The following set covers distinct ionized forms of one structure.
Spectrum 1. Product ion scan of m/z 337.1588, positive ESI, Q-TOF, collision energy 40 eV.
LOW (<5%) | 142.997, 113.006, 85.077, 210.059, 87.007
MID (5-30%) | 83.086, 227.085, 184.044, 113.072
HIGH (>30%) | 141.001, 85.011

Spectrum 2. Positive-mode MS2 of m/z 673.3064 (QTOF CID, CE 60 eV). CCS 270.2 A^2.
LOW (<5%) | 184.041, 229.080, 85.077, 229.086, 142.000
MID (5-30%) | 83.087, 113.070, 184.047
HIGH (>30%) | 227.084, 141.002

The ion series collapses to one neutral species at 336.1515 from 337.1588 as [M+H]+, 336.1496 from 673.3064 as [2M+H]+.
formula: C17H24N2O3S
fragments: from the [M+H]+ precursor, 227.085 C10H15N2O2S+, 184.044 C8H10NO2S+, 141.001 C6H5O2S+, 85.011 C4H5S+, 83.086 C6H11+
name: 2-cyclopentyl-1-{4-[5-(methylsulfanyl)furan-2-carbonyl]piperazin-1-yl}ethan-1-one
smiles: CSc1ccc(C(=O)N2CCN(C(=O)CC3CCCC3)CC2)o1
